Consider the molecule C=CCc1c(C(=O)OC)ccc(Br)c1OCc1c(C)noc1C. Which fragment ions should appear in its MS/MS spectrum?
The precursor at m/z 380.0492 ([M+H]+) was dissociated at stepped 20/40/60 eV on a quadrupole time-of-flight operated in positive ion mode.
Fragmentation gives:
Medium (5 to 30%): 68.0501 [C4H6N+] / 82.0658 [C5H8N+] / 131.0499 / 210.9761 [C9H8BrO+]
Strong (over 30%): 110.0607 [C6H8NO+] / 132.0582 / 238.9711 [C10H8BrO2+] / 270.9976 [C11H12BrO3+]
CCS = 179.4
